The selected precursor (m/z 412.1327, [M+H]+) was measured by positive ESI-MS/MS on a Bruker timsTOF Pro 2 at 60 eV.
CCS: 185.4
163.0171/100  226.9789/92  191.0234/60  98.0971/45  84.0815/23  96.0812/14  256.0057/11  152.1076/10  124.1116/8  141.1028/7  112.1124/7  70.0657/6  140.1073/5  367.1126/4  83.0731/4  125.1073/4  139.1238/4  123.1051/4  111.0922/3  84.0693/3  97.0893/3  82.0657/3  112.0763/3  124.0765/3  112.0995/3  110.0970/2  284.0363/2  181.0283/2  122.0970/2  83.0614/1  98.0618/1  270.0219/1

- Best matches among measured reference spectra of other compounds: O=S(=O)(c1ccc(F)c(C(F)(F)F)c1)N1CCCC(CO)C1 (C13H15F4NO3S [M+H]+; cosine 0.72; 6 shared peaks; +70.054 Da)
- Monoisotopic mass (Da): 411.1240
- Give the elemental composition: C16H21F4N3O3S
- Fragment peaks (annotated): 226.9789 C7H3F4O2S+; 141.1028 C7H13N2O+; 124.1116 C8H14N+; 112.1124 C7H14N+; 98.0971 C6H12N+; 96.0812 C6H10N+; 84.0815 C5H10N+; 70.0657 C4H8N+
- Any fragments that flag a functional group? 84.0815 = tetrahydropyridinium (piperidine type)
- Translate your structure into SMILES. NC(=O)C1CCCN(CCCNS(=O)(=O)c2ccc(F)c(C(F)(F)F)c2)C1
- State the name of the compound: 1-{3-[4-fluoro-3-(trifluoromethyl)benzenesulfonamido]propyl}piperidine-3-carboxamide
